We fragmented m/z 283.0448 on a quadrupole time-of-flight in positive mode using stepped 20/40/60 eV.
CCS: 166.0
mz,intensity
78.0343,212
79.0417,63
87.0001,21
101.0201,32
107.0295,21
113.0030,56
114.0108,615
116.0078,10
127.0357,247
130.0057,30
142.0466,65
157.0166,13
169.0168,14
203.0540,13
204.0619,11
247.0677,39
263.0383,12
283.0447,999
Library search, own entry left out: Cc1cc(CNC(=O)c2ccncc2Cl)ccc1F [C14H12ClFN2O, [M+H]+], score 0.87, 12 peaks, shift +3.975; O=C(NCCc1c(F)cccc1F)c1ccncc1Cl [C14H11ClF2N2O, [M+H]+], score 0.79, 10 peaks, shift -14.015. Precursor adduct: [M+H]+. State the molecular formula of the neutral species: C13H9ClF2N2O. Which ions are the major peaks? 127.0357 C7H5F2+; 114.0108 C5H5ClN+; 78.0343 C5H4N+. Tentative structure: c1(Cl)cnccc1C(=O)NCc1ccc(F)cc1F.
